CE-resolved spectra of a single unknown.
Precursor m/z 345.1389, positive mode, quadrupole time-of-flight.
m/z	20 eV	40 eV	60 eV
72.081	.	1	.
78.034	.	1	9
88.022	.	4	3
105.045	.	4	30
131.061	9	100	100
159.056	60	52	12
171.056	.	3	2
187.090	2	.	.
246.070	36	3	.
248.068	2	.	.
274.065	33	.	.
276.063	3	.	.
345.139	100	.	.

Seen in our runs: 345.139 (C17H21N4O2S+) tops the low-energy scan, 131.061 (C8H7N2+) tops the high-energy scan.
- Adduct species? [M+H]+
- Which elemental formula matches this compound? C17H20N4O2S
- Structure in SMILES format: CN(C(=O)C1CSCN1C(=O)Cc1cn2ccccc2n1)C1CC1
- Proper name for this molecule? N-cyclopropyl-3-(2-{imidazo[1,2-a]pyridin-2-yl}acetyl)-N-methyl-1,3-thiazolidine-4-carboxamide
